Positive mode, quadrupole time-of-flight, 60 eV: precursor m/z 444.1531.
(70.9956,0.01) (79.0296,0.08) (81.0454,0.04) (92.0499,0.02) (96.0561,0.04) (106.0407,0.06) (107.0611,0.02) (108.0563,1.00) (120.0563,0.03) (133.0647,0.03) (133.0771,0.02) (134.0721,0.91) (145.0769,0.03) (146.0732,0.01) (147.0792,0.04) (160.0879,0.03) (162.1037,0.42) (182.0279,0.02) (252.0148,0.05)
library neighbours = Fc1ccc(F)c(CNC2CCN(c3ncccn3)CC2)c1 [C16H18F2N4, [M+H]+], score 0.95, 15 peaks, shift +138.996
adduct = [M+H]+
candidate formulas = C16H26ClF3N5O2P (-1.5 ppm), C21H25N5O2S2 (+1.9 ppm), C12H23ClF5N7O3 (-2.9 ppm), C19H29Cl2F2NO4 (+3.7 ppm), C13H24ClF2N9O2S (+6.3 ppm); 228 CHNOPSFCl formulas within 10 ppm
formula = C21H25N5O2S2
precursor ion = C21H26N5O2S2+
smiles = CN(Cc1csc(-c2ccc(S(C)(=O)=O)cc2)n1)C1CCN(c2ncccn2)CC1
